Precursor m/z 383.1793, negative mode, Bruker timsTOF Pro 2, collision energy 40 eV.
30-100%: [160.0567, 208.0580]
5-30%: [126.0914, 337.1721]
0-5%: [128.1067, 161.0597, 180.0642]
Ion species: [M+HCOO]-. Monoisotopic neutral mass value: 338.1806. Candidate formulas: C18H24F2N2O2 (+1.5 ppm), C23H27Cl (+2.9 ppm), C12H27ClN6O3 (-6.6 ppm), C15H28F2N2O2S (-8.5 ppm); 35 CHNOPSFCl formulas within 10 ppm. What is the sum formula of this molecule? C18H24F2N2O2. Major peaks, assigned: 337.1721 C18H23F2N2O2-, 208.0580 C11H8F2NO-, 160.0567 C10H7FN-. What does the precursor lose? CH2O2 (formic acid from the adduct) to 337.1721. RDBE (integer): 7. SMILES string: C1Cc2c(F)cc(F)cc2C(NC(=O)N2CC(C)CC(CO)C2)C1.
